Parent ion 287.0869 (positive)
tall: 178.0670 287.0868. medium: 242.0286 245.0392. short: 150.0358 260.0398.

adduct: [M+H]+
neutral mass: 286.0787
formula: C12H15FN2O3S
fragments: 245.0392 C9H10FN2O3S+, 242.0286 C10H9FNO3S+, 178.0670 C10H9FNO+
smiles: CN(C)S(=O)(=O)c1cc(NC(=O)C2CC2)ccc1F
instrument: Bruker timsTOF Pro 2
collision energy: 20 eV
ccs: 164.1
